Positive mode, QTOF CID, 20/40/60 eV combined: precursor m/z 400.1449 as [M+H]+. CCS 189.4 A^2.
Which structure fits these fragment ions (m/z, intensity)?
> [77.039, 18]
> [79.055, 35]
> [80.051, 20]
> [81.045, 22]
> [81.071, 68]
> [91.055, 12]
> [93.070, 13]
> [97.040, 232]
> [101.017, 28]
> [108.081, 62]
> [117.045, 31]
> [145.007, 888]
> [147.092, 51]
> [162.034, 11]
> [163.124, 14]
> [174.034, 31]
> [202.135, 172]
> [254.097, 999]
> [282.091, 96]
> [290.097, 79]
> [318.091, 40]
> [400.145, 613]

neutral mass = 399.1365
precursor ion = C19H22N5O3S+
formula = C19H21N5O3S
groups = sulfonamide; benzene ring; pyrrolidine; pyrazole
smiles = Cn1nccc1S(=O)(=O)N1CC2CCCC2(c2nc(-c3ccccc3)no2)C1
